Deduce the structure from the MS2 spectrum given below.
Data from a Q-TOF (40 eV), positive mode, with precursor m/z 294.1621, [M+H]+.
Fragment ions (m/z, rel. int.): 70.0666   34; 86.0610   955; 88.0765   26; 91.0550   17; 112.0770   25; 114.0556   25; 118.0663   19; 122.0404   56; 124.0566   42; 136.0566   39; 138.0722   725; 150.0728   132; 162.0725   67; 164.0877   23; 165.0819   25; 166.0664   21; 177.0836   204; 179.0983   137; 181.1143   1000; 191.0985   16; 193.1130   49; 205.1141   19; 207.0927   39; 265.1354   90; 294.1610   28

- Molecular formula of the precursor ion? C15H21FN3O2+
- Fragment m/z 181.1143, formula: C10H14FN2+
- Best-fit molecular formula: C15H20FN3O2
- RDBE: 7
- Proposed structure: O=C(C1CNCCO1)N1CCN(c2ccccc2F)CC1
